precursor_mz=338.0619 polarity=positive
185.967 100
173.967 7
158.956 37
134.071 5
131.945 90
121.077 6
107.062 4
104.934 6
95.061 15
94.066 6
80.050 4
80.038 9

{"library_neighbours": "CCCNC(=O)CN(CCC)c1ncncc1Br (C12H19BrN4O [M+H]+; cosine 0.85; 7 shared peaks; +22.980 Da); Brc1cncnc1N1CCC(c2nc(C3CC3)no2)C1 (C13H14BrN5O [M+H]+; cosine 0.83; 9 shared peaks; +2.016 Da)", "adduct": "[M+H]+", "formula": "C13H16BrN5O", "groups": "alcohol, pyrrolidine, pyrazole, pyrimidine, aryl bromide", "smiles": "n1cnc(N2CC(CO)C(c3cnn(C)c3)C2)c(Br)c1", "instrument": "Bruker timsTOF Pro 2", "collision_energy": "60 eV", "ccs": "172.5"}
